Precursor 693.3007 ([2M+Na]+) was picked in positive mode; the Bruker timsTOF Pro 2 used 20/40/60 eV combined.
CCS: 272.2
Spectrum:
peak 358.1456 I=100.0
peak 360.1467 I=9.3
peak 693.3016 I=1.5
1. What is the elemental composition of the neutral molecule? C18H25NO3S
